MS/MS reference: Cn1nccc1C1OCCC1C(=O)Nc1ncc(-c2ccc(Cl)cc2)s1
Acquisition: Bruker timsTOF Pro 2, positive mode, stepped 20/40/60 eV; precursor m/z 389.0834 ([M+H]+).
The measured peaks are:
LARGE (>30%): 236.990. MEDIUM (5-30%): 153.103 134.019 389.084 150.011. SMALL (<5%): 168.988 211.010 125.016.
